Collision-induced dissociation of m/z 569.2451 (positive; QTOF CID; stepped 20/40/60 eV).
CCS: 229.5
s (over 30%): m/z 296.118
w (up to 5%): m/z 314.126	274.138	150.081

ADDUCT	[2M+Na]+
FORMULA	C15H16FN3O
